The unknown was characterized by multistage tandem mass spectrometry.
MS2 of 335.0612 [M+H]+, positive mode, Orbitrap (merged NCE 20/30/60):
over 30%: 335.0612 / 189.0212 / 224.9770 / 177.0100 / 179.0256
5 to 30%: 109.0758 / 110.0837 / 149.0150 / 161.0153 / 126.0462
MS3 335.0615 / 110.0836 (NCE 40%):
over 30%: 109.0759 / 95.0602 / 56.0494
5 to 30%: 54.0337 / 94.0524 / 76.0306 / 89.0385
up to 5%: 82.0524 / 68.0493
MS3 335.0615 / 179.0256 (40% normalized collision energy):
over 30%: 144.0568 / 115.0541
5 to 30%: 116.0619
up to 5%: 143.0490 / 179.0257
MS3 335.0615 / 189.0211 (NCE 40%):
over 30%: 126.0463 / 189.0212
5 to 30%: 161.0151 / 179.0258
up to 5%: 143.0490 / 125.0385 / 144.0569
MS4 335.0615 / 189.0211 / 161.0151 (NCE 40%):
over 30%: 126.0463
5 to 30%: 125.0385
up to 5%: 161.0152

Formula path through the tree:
C16H16ClN2O2S+, minus C10H6ClO2S gives C6H10N2+
{"formula": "C16H15ClN2O2S", "smiles": "CCc1nc(C)cn1S(=O)(=O)c1ccc(Cl)c2ccccc12"}
